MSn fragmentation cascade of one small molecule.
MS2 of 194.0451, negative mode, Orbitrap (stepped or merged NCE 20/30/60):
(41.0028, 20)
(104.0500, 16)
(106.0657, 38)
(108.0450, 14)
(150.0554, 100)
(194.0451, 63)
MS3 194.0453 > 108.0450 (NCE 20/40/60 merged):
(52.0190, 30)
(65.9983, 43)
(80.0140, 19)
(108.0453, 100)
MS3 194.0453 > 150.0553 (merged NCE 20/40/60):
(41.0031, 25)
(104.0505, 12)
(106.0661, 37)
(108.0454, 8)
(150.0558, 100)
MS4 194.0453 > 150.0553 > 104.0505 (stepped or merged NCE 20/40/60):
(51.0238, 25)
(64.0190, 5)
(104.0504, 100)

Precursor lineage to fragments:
C9H8NO4- -(C3H2O3)-> C6H6NO-
C9H8NO4- -(CO2)-> C8H8NO2- -(CH2O2)-> C7H6N-
Which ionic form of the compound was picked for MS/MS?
[M-H]-
Proposed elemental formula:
C9H9NO4
What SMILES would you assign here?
C(=O)(O)c1c(O)cc(=O)n2c1CCC2
